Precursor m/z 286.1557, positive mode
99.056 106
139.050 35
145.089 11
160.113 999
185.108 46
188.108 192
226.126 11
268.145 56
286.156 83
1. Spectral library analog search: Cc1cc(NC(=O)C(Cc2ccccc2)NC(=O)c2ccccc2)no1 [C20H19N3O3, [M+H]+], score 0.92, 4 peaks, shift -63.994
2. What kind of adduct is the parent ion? [M+H]+
3. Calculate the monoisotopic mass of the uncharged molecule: 285.1477
4. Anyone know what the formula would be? C16H19N3O2
5. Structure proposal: Cc1cc(NC(=O)CNc2cccc3c2CCCC3)no1
6. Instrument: Bruker timsTOF Pro 2
7. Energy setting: 20 eV
8. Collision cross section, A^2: 171.2
